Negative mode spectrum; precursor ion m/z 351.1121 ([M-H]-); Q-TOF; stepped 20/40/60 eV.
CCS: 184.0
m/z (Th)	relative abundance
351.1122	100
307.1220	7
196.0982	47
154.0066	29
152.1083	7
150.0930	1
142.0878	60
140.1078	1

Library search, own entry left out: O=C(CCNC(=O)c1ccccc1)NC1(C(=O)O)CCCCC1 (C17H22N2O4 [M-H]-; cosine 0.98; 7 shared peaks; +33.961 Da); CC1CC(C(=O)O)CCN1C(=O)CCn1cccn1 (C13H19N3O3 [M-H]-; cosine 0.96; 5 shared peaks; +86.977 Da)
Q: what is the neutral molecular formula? C17H21ClN2O4
What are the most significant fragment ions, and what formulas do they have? 307.1220 C16H20ClN2O2-; 196.0982 C10H14NO3-; 154.0066 C7H5ClNO-; 152.1083 C9H14NO-; 142.0878 C7H12NO2-
Proposed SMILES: O=C(CCNC(=O)c1ccc(Cl)cc1)NC1(C(=O)O)CCCCC1
